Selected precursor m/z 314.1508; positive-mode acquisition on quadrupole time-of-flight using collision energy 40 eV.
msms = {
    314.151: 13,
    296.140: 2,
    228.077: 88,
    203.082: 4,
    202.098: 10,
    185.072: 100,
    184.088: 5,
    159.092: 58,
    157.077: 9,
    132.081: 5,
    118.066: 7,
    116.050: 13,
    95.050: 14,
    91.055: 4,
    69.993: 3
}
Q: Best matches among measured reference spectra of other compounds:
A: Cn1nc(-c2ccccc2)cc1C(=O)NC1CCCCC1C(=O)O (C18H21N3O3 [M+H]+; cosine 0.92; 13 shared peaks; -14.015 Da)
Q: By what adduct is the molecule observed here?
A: [M+H]+
Q: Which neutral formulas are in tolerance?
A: C17H19N3O3 (+2.8 ppm), C16H24ClNO3 (-3.0 ppm), C17H19F4N (-5.9 ppm), C12H25FNO5P (-6.1 ppm), C10H16FN9O2 (+7.7 ppm); 34 CHNOPSFCl formulas within 10 ppm
Q: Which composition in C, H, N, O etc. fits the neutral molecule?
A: C17H19N3O3
Q: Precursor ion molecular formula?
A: C17H20N3O3+
Q: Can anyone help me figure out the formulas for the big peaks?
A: 228.077 C12H10N3O2+, 185.072 C11H9N2O+, 159.092 C10H11N2+
Q: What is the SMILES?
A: Cn1nc(-c2ccccc2)cc1C(=O)NC1CCCC1C(=O)O
Q: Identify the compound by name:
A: (1S,2R)-2-(1-methyl-3-phenyl-1H-pyrazole-5-amido)cyclopentane-1-carboxylic acid
